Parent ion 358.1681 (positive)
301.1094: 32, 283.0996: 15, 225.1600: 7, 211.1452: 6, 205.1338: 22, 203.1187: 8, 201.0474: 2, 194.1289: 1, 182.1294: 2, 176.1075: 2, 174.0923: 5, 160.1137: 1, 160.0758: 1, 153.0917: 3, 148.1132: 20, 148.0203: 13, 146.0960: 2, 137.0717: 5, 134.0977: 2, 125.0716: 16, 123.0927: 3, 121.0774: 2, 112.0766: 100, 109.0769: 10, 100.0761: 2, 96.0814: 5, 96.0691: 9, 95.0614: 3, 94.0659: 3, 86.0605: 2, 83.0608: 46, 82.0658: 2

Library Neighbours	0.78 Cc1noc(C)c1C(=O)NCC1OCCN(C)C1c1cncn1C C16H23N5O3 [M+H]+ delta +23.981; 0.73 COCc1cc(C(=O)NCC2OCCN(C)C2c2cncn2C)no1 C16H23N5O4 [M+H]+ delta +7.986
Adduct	[M+H]+
Candidate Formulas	C18H20FN5O2 (+2.0 ppm), C17H24FNO6 (+5.8 ppm), C15H30ClFNO3P (-7.7 ppm); 53 CHNOPSFCl formulas within 10 ppm
Formula	C18H20FN5O2
Groups	amide, tertiary amine, nitrile, benzene ring, morpholine, imidazole, aryl fluoride
Smiles	CN1CCOC(CNC(=O)c2ccc(F)c(C#N)c2)C1c1cncn1C
Instrument	Bruker timsTOF Pro 2
Collision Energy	40 eV
Ccs	187.7
